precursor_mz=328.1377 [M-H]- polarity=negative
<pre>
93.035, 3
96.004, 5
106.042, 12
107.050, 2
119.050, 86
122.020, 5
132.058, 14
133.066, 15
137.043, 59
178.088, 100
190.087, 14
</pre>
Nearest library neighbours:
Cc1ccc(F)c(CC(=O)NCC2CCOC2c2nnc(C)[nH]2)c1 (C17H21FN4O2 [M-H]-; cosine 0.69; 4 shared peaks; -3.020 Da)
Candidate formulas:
C19H23NO2S (+0.1 ppm), C13H26Cl2FN3O (+3.9 ppm), C12H26ClFN3O2P (+4.4 ppm), C19H20FNO3 (+6.9 ppm), C11H19F4N5O2 (-7.6 ppm); 44 CHNOPSFCl formulas within 10 ppm
Formula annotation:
C19H23NO2S
What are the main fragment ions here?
190.087 C11H12NO2-; 178.088 C10H12NO2-; 137.043 C8H9S-; 133.066 C9H9O-; 122.020 C7H6S-; 119.050 C8H7O-; 106.042 C7H6O-; 96.004 C5H4S-
Structure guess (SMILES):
Cc1ccc(C2CCCN2C(=O)CCCc2ccc(O)cc2)s1
Instrument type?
Bruker timsTOF Pro 2
Energy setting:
40 eV
CCS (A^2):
181.1
